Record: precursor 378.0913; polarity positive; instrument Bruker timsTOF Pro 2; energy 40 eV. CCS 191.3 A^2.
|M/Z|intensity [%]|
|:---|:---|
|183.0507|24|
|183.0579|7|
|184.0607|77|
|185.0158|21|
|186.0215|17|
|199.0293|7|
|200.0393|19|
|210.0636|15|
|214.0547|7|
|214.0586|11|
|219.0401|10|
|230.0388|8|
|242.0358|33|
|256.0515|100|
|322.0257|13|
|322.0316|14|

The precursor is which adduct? [M+Na]+. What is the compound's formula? C15H21N3O3S2. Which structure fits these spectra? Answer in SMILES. CSc1nc(C(=O)NCCS(=O)(=O)C(C)(C)C)c2ccccn12.
